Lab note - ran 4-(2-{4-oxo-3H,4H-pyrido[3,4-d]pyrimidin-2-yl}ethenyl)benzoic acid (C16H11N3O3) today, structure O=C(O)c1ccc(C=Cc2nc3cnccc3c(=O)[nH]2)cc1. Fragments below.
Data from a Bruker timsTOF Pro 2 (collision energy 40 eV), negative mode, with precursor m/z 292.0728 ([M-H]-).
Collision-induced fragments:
[
(248.0827 100) = C15H10N3O-
(292.0728 12) = C16H10N3O3-
(247.0746 12) = C15H9N3O-
(233.0591 12)
(204.0691 11)
(246.0674 11) = C15H8N3O-
(128.0502 8)
(220.0873 5) = C14H10N3-
(205.0766 5)
(218.0727 3) = C14H8N3-
(146.0355 3) = C7H4N3O-
(222.0676 2)
(170.0359 2) = C9H4N3O-
]
